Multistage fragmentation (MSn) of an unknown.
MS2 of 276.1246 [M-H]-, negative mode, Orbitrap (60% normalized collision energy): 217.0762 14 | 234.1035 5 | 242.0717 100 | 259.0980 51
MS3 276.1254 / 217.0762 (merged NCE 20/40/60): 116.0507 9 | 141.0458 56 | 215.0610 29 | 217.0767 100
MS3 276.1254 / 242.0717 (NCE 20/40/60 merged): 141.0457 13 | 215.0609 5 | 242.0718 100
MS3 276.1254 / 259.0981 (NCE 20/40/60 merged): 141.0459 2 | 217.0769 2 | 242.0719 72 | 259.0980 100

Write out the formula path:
C16H14N5-, minus CH5N3 gives C15H9N2-
C16H14N5-, minus H6N2 gives C16H8N3-
C16H14N5-, minus H3N gives C16H11N4-
1. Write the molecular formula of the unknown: C16H15N5
2. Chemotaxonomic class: Indoles
3. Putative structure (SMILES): N=C(N)c1ccc(-c2cc3ccc(C(=N)N)cc3[nH]2)cc1
4. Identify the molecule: dapi
